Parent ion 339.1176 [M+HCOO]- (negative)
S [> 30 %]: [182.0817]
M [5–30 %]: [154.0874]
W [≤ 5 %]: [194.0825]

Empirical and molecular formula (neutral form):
C12H17F3N2O3
Which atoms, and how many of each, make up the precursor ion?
C13H18F3N2O5-
Peak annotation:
182.0817 C9H12NO3-, 154.0874 C8H12NO2-
Which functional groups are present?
amide; lactam; trifluoromethyl
Annotated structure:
O=C(NC1CCCOC1)C1CC(=O)N(CC(F)(F)F)C1
Instrument:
Bruker timsTOF Pro 2
Collision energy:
40 eV
CCS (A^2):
174.6
